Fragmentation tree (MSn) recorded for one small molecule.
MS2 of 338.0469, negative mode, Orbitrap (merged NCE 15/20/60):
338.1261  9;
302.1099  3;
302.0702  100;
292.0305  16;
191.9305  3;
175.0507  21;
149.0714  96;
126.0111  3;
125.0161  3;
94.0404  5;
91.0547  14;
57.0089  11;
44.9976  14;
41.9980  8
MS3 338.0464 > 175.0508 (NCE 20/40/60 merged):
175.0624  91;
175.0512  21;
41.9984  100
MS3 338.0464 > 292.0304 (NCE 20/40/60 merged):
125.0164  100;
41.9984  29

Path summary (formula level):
C15H14Cl2N3O2- -(C6H7Cl2N)-> C9H7N2O2-
C15H14Cl2N3O2- -(H2N2O)-> C15H12Cl2NO-
ADDUCT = [M+Cl]-
FORMULA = C15H14ClN3O2
SMILES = c1ccc(NC(=O)NNC(=O)Cc2ccccc2)cc1Cl
